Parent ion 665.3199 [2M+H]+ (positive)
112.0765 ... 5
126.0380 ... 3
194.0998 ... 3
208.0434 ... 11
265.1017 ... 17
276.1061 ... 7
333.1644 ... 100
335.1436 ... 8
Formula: C18H24N2O2S
Smiles: CCN1CC(C(=O)Nc2ccccc2SC2CCCC2)CC1=O
Name: N-[2-(cyclopentylsulfanyl)phenyl]-1-ethyl-5-oxopyrrolidine-3-carboxamide
Instrument: Bruker timsTOF Pro 2
Collision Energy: 20/40/60 eV combined
Ccs: 258.2
